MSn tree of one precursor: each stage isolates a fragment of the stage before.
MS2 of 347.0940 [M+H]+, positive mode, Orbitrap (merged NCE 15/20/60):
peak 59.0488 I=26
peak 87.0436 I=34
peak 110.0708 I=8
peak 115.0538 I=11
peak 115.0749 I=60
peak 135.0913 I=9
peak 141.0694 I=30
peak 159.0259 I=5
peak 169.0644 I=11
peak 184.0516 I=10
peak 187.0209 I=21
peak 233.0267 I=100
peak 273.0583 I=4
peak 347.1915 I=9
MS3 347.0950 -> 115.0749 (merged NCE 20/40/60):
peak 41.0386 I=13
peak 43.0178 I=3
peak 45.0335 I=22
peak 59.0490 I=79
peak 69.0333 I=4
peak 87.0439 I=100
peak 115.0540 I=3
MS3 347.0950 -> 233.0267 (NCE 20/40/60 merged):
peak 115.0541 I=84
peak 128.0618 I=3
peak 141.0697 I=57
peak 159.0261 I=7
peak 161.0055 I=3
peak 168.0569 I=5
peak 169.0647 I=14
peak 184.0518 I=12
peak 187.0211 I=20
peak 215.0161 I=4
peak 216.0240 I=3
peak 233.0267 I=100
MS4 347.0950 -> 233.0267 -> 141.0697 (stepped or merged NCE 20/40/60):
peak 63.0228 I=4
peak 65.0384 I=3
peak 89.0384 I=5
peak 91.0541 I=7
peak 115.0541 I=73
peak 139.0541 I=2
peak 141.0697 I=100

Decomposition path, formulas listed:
C18H19O5S+ -(C12H8O3S)-> C6H11O2+
C18H19O5S+ -(C6H10O2)-> C12H9O3S+ -(CO3S)-> C11H9+
Question: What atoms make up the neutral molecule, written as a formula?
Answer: C18H18O5S
Question: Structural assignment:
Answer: CCOC(=O)C(C)(C)Oc1cccc2c1S(=O)(=O)c1ccccc1-2
